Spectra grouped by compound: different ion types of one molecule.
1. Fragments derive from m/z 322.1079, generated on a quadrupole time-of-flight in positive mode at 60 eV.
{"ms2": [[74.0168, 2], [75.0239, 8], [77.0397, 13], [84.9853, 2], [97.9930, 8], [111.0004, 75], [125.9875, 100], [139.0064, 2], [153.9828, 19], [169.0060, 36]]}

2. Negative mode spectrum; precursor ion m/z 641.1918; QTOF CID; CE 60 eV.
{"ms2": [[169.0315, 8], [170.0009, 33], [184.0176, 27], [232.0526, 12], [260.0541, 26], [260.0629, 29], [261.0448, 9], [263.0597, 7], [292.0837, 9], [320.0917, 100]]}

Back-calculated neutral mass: 321.1006 from 322.1079 as [M+H]+; 321.0995 from 641.1918 as [2M-H]-.
1. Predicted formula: C14H16ClN5O2
2. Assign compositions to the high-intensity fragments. from the [M+H]+ precursor, 169.0060 C8H6ClO2+; 111.0004 C6H4Cl+; 97.9930 C5H3Cl+; 77.0397 C6H5+; 75.0239 C6H3+
3. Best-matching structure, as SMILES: COc1ccc(Cl)cc1C(=O)N1CCCC(c2nnn[nH]2)C1
